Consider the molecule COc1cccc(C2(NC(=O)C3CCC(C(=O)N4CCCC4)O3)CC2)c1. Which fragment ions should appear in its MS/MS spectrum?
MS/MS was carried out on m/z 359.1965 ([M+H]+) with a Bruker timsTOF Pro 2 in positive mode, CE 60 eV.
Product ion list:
| m/e | height |
| ---: | ---: |
| 69.034 | 9 |
| 70.066 | 19 |
| 71.050 | 7 |
| 72.082 | 13 |
| 91.055 | 31 |
| 98.061 | 100 |
| 104.062 | 4 |
| 107.050 | 6 |
| 115.055 | 18 |
| 117.070 | 7 |
| 124.076 | 16 |
| 131.049 | 8 |
| 132.057 | 9 |
| 140.107 | 90 |
| 164.107 | 10 |
| 168.103 | 14 |
CCS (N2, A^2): 191.7
